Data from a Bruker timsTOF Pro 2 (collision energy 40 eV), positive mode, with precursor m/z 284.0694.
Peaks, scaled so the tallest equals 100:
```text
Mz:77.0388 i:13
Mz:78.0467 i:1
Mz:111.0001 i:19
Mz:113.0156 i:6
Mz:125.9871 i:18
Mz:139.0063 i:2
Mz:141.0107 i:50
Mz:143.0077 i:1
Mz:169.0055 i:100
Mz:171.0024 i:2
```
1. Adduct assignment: [M+H]+
2. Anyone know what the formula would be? C13H14ClNO4
3. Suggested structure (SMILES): COc1cc(C(=O)N2CCC(C(=O)O)C2)ccc1Cl
